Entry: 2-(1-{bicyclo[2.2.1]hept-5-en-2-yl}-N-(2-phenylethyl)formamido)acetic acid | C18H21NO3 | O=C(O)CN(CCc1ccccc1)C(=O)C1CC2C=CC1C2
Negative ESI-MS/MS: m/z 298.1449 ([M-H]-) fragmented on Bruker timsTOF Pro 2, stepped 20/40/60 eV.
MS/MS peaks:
strong (>30%): 84.0445 150.0924 232.0978 298.1442
medium (5-30%): 128.0333 178.0870 194.0823
weak (<5%): 74.0240 91.0544 162.0927
